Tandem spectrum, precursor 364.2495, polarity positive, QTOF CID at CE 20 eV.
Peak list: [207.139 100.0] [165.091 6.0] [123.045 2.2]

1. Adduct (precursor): [M+H]+
2. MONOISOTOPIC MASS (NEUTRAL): 363.2410
3. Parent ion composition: C21H34NO4+
4. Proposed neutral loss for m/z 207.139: C8H15NO2
5. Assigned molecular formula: C21H33NO4
6. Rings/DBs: 6
7. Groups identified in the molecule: tertiary amine; benzene ring; morpholine
8. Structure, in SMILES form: CCCOc1ccc(CN2CCOC3(CCOCC3)C2)c(OCCC)c1
